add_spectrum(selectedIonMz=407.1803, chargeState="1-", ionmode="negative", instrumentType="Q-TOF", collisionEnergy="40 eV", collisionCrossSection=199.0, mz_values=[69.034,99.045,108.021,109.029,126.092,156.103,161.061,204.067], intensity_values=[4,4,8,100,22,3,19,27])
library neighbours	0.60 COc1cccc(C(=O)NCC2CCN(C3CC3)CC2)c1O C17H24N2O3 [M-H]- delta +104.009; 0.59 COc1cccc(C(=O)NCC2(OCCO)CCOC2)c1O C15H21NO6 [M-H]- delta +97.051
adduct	[M+HCOO]-
formula	C19H26N2O5
fragments	204.067 C11H10NO3-, 161.061 C10H9O2-, 126.092 C7H12NO-, 109.029 C6H5O2-, 108.021 C6H4O2-, 99.045 C5H7O2-, 69.034 C4H5O-
smiles	O=C(NCCC1COc2ccccc2O1)N1CCOC2(CCOCC2)C1
